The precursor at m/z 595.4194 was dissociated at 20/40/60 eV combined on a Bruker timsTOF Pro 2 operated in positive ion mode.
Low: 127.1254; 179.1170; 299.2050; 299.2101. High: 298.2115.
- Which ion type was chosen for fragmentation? [2M+H]+
- Monoisotopic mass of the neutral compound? 297.2052
- Predicted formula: C15H27N3O3
- Peak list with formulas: 298.2115 C15H28N3O3+
- Functional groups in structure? alcohol, tertiary amine, urea, piperidine
- SMILES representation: O=C(NCCC1(O)CCOCC1)N1CCN2CCC1CC2
